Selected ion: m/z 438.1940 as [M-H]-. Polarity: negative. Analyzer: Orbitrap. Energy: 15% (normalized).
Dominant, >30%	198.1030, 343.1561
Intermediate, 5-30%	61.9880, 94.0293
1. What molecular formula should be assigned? C26H25N5O2
2. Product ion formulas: 343.1561 C21H19N4O-, 198.1030 C12H12N3-, 94.0293 C5H4NO-
3. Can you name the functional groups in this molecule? urea; benzene ring; pyridine; pyrazole
4. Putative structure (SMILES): O=C(Nc1cc(C2CC2)nn1-c1ccccc1)NC(Cn1ccccc1=O)c1ccccc1
